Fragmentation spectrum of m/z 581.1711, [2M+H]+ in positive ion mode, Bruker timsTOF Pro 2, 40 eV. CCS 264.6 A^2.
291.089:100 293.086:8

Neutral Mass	290.0822
Formula	C15H15ClN2O2
Rdbe	9
